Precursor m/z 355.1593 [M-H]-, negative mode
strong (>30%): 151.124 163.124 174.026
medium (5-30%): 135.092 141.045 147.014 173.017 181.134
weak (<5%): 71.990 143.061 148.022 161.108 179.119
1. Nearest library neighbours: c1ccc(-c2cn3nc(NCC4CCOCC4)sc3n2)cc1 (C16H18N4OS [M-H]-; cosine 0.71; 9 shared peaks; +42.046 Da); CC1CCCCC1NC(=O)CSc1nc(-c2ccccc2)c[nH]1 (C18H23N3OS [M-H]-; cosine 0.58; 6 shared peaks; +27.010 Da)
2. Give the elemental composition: C19H24N4OS
3. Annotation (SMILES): OCCC1(CNc2nn3cc(-c4ccccc4)nc3s2)CCCCC1
4. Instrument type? Bruker timsTOF Pro 2
5. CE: 60 eV
6. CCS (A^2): 193.7
